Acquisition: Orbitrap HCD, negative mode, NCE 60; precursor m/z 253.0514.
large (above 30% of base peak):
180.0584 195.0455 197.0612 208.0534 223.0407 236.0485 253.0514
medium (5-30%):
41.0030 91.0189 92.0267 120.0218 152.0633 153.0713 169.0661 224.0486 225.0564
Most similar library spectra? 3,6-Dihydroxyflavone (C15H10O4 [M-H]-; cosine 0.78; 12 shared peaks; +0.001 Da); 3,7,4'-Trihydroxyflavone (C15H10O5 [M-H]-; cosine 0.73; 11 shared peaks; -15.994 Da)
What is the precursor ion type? [M-H]-
Candidate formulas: C8H10N6O2S (+0.3 ppm), C12H11FO5 (-1.5 ppm), C15H10O4 (+3.0 ppm); 13 CHNOPSFCl formulas within 5 ppm
Molecular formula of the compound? C15H10O4
Assigned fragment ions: 236.0485 C15H8O3-; 225.0564 C14H9O3-; 208.0534 C14H8O2-
What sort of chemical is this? Flavonoids
State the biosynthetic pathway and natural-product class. Shikimates and Phenylpropanoids > Flavonoids > Flavonols
Structure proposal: O=c1c(O)c(-c2ccccc2)oc2cc(O)ccc12
Library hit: 3,7-dihydroxyflavone
